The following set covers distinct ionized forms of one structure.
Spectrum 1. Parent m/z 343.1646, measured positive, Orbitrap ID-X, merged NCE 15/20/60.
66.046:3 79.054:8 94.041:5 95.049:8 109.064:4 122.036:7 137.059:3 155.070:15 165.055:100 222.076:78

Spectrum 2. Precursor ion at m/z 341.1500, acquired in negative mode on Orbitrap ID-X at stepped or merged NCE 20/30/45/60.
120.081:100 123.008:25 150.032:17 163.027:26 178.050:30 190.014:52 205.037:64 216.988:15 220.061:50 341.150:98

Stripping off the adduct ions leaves 342.1573 from 343.1646 as [M+H]+, 342.1573 from 341.1500 as [M-H]-.
1. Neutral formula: C19H22N2O4
2. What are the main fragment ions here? from the [M+H]+ precursor, 222.076 C11H12NO4+; 165.055 C9H9O3+; 122.036 C7H6O2+; 95.049 C6H7O+; 79.054 C6H7+
3. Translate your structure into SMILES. COc1ccc(C(=O)NCC(=O)Nc2cc(C)cc(C)c2)cc1OC
